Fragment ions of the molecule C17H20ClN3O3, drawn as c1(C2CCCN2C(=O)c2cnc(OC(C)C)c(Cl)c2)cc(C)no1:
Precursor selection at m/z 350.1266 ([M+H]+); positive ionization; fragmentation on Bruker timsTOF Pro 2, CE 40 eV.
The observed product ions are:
```
{"mz": 70.066, "int": 42} <C4H8N+>
{"mz": 108.082, "int": 27} <C7H10N+>
{"mz": 112.077, "int": 132} <C6H10NO+>
{"mz": 124.076, "int": 106} <C7H10NO+>
{"mz": 127.991, "int": 94} <C5H3ClNO+>
{"mz": 136.076, "int": 105} <C8H10NO+>
{"mz": 153.103, "int": 50} <C8H13N2O+>
{"mz": 155.985, "int": 1000} <C6H3ClNO2+>
```
Ion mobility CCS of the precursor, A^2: 259.7
